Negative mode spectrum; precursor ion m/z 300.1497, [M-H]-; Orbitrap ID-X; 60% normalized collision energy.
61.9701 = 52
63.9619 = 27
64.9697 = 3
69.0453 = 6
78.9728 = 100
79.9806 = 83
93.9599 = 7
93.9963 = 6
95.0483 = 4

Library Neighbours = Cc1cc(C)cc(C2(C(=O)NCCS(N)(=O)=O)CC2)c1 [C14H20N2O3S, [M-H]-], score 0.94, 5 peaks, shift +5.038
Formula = C12H23N5O2S
Fragments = 93.9963 CH4NO2S-, 79.9806 H2NO2S-, 78.9728 HNO2S-, 63.9619 O2S-, 61.9701 NOS-
Smiles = CCn1c(C)nnc1CN1CCCCC1CS(N)(=O)=O
